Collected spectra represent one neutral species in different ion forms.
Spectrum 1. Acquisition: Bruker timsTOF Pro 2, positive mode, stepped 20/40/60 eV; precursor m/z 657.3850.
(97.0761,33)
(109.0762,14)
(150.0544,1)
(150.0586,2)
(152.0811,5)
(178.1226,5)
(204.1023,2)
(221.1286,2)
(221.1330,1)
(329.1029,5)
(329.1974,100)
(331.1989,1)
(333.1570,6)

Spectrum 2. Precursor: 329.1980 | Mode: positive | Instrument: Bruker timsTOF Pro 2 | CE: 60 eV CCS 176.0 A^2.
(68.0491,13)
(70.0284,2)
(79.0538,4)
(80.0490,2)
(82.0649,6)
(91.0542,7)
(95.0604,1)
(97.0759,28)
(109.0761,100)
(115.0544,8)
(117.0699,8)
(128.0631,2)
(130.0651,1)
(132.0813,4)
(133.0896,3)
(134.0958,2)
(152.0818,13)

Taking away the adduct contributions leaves 328.1889 from 657.3850 as [2M+H]+, 328.1907 from 329.1980 as [M+H]+.
Give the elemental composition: C18H24N4O2. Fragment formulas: from the [M+H]+ precursor, 152.0818 C7H10N3O+, 115.0544 C9H7+, 109.0761 C6H9N2+, 97.0759 C5H9N2+, 68.0491 C4H6N+. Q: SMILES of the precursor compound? Cc1n[nH]c(C)c1CNC(=O)N1CCOC(C)(c2ccccc2)C1.
